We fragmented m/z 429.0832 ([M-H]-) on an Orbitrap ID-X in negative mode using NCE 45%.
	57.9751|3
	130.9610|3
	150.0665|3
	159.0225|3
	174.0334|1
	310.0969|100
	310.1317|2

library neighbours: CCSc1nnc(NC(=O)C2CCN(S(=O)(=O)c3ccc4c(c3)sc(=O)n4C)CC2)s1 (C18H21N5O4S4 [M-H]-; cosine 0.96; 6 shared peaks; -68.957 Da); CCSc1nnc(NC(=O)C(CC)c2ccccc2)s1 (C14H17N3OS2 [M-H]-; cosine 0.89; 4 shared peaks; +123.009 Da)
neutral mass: 430.0916
formula: C15H22N6O3S3
rdbe: 8
smiles: CCSc1nnc(NC(=O)C2CCN(S(=O)(=O)c3cn(CC)cn3)CC2)s1
name: 1-[(1-ETHYL-1H-IMIDAZOL-4-YL)SULFONYL]-N-[5-(ETHYLSULFANYL)-1,3,4-THIADIAZOL-2-YL]PIPERIDINE-4-CARBOXAMIDE
